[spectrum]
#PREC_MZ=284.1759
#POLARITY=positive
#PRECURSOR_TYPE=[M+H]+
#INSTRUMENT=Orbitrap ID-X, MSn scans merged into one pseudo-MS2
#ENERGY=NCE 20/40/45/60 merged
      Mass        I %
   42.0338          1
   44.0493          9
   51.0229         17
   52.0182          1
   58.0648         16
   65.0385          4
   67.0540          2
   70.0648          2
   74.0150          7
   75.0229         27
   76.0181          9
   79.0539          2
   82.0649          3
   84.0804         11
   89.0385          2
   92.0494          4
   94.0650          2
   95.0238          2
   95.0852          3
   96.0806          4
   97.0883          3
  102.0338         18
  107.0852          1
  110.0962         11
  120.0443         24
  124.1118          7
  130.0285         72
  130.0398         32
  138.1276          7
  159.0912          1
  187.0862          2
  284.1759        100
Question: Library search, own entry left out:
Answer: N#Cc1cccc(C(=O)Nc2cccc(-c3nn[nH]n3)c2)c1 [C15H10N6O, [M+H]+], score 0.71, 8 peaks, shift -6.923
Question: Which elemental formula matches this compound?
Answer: C17H21N3O
Question: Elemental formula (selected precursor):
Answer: C17H22N3O+
Question: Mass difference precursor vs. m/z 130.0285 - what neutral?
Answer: C9H18N2
Question: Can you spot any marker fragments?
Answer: 84.0804 = tetrahydropyridinium (piperidine type)
Question: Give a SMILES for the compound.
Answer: CN1CCCC2CN(C(=O)c3cccc(C#N)c3)CCC21
